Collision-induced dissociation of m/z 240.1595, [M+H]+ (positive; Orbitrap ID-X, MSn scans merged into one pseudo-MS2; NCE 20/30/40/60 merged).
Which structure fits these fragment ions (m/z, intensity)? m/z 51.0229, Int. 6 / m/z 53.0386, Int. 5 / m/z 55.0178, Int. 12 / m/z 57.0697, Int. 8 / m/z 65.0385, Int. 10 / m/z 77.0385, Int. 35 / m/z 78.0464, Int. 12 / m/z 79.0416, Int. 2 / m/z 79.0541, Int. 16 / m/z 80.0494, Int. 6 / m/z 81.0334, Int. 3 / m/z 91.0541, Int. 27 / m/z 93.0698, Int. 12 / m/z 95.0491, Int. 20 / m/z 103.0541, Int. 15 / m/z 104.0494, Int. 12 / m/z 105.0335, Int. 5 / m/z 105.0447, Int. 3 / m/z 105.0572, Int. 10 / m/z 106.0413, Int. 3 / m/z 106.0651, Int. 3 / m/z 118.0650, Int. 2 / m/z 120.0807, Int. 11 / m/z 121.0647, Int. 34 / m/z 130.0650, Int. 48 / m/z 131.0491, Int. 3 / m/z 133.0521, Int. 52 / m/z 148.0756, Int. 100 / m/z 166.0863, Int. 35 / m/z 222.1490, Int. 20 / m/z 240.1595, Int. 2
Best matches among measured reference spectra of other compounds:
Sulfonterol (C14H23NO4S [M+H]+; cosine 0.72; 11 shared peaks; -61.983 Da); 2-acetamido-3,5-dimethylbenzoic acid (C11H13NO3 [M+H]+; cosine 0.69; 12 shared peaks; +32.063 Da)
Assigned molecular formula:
C13H21NO3
Looking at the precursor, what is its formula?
C13H22NO3+
What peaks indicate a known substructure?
91.0541 = benzyl/tropylium; 77.0385 = phenyl
What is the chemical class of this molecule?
Benzene and substituted derivatives / Benzyl alcohols
Substructure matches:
phenol; alcohol; secondary amine; benzene ring
Name:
Salbutamol
Compound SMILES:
c1cc(C(O)CNC(C)(C)C)cc(CO)c1O
